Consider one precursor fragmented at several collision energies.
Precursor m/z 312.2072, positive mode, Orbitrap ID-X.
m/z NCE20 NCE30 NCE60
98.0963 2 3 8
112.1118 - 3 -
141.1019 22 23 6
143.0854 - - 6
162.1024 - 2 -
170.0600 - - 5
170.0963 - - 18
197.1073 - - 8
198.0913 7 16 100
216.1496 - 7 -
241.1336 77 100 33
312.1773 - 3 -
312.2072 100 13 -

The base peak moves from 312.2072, C19H26N3O+, at the lowest energy to 198.0913, C13H12NO+, at the highest.
Adduct: [M+H]+
Fragments: 241.1336 C15H17N2O+; 198.0913 C13H12NO+; 170.0963 C12H12N+; 141.1019 C7H13N2O+
Formula: C19H25N3O
Smiles: CCn1cc(-c2ccccc2)cc1C(=O)NCCN1CCCC1
Name: 1-ETHYL-4-PHENYL-N-[2-(PYRROLIDIN-1-YL)ETHYL]-1H-PYRROLE-2-CARBOXAMIDE
